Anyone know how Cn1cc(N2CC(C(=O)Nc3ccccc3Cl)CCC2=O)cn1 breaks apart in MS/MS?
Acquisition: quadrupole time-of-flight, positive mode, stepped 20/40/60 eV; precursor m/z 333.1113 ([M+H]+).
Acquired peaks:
110.0722,0.672 "C5H8N3+" / 126.0114,0.038 "C6H5ClN+" / 128.0270,0.024 "C6H7ClN+" / 178.0982,0.071 "C9H12N3O+" / 182.0382,0.025 "C9H9ClNO+" / 196.0531,0.022 "C10H11ClNO+" / 206.0931,0.033 "C10H12N3O2+" / 224.0481,0.046 "C11H11ClNO2+" / 333.1120,1.000 "C16H18ClN4O2+"
